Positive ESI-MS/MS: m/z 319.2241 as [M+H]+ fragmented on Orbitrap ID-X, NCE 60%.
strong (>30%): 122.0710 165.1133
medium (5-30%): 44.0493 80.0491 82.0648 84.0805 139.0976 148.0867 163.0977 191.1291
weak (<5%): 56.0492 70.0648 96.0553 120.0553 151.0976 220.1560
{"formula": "C16H26N6O", "smiles": "CN(C)c1ccc(N2CCN(CC(=O)N3CCCC3)CC2)nn1"}
